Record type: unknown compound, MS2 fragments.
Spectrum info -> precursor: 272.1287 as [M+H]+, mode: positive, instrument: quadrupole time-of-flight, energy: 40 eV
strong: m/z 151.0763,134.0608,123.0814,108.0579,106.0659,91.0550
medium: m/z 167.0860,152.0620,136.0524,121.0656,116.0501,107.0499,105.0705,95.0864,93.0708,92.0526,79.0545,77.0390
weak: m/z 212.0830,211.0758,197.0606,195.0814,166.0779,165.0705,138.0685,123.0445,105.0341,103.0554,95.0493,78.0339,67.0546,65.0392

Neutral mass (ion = [M+H]+): 272.1287 - 1.0073 = 271.1214 Da.
10 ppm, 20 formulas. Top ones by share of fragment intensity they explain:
C9H17N7OS -0.4 ppm, 96%
C16H17NO3 +2.1 ppm, 99%
C10H18N5O2P +5.9 ppm, 99%
C9H14FN7O2 +7.8 ppm, 99%
Result: C16H17NO3 (+2.1 ppm, RDBE 9). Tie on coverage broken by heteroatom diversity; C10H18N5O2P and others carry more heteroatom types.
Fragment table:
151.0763 C9H11O2+, loss of C7H7NO
134.0608 C8H8NO+, loss of C8H10O2
123.0814 C8H11O+, loss of C8H7NO2
108.0579 C7H8O+, loss of C9H10NO2
106.0659 C7H8N+, loss of C9H10O3
Which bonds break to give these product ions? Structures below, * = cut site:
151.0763 *COc1ccc(C)cc1OC
134.0608 *Cc1cccc(C(N)=O)c1
123.0814 *c1ccc(C)cc1OC
Spectrum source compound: COc1cc(C)ccc1OCc1cccc(C(N)=O)c1, C16H17NO3.
